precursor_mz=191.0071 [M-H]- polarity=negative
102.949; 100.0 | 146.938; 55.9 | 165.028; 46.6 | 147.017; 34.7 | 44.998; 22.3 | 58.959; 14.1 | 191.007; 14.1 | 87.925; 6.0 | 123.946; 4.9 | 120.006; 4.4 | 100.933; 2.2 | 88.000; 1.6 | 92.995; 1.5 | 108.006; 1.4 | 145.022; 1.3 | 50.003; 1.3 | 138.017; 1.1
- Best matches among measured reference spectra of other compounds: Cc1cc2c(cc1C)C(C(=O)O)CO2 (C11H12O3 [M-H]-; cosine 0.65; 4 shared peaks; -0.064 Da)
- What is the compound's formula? C6H3F3N2O2
- What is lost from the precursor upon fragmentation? CO2 (carbon dioxide) to 147.017
- Substructures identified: carboxylic acid, trifluoromethyl
- Common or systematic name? 6-(TRIFLUOROMETHYL)PYRAZINE-2-CARBOXYLIC ACID
- Suggested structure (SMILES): n1c(C(=O)O)cncc1C(F)(F)F
- Instrument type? Orbitrap ID-X
- CE: merged NCE 15/20/60
